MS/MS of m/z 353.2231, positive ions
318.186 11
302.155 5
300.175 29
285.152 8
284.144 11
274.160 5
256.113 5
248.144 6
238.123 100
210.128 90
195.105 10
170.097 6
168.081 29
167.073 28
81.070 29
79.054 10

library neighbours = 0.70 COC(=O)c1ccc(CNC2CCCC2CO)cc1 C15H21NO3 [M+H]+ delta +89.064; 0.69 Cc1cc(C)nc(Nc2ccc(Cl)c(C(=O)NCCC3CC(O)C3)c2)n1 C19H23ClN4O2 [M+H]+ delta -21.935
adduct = [M+H]+
formula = C22H28N2O2
fragments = 300.175 C22H22N+; 238.123 C16H16NO+; 210.128 C15H16N+; 168.081 C12H10N+; 81.070 C6H9+
smiles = CC(C)c1ccc(-c2ccc(NC3CCC(O)CC3)c(C(N)=O)c2)cc1
name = Grp94 Inhibitor-1
instrument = Orbitrap ID-X
collision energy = 60% (normalized)
